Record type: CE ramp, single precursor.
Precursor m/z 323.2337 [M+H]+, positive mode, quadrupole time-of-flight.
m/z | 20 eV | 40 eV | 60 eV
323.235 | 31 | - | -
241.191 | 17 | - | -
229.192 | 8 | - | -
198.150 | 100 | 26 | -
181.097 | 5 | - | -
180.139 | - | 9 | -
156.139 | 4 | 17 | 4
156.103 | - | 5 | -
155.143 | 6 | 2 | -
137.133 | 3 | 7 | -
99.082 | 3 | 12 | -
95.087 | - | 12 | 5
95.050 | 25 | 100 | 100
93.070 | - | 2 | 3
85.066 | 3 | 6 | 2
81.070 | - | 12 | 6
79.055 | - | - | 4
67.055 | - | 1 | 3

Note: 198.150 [C11H20NO2+] is the top peak at low CE, replaced by 95.050 [C6H7O+] once the energy is high.
fragments: 241.191 C13H25N2O2+, 198.150 C11H20NO2+, 156.139 C9H18NO+, 99.082 C6H11O+, 95.087 C7H11+, 95.050 C6H7O+, 81.070 C6H9+
formula: C18H30N2O3
smiles: Cc1ccc(CN(C)C(=O)NCC2CCCOC2C(C)(C)C)o1
name: 1-[(2-tert-butyloxan-3-yl)methyl]-3-methyl-3-[(5-methylfuran-2-yl)methyl]urea
